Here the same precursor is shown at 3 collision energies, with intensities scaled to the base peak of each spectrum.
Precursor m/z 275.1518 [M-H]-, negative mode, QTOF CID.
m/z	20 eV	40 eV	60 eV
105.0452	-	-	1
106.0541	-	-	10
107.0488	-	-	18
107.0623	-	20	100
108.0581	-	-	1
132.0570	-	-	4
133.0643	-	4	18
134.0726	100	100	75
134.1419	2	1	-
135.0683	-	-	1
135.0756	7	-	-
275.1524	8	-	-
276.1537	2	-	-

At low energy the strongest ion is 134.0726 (C7H8N3-), but at high energy 107.0623 (C6H7N2-) outgrows it.
Annotated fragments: 134.0726 C7H8N3-; 107.0623 C6H7N2-
What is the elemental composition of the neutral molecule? C14H20N4O2
Translate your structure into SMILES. COC1(CNC(=O)Nc2cnc(C3CC3)nc2)CCC1
What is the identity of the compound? 1-(2-cyclopropylpyrimidin-5-yl)-3-[(1-methoxycyclobutyl)methyl]urea
